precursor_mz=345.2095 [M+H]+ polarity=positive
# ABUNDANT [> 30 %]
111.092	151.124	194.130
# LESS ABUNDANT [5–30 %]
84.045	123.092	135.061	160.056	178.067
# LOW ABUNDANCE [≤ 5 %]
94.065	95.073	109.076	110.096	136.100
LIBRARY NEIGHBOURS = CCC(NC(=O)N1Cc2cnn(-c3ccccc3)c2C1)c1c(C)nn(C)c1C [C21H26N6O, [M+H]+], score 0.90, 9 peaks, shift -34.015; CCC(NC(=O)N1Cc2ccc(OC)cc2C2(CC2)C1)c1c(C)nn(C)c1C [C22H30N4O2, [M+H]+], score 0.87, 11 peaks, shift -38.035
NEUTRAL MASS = 344.2012
FORMULA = C19H25FN4O
SMILES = CCC(NC(=O)N1CCc2cc(F)ccc2C1)c1c(C)nn(C)c1C
INSTRUMENT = Bruker timsTOF Pro 2
COLLISION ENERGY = 40 eV
CCS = 186.9
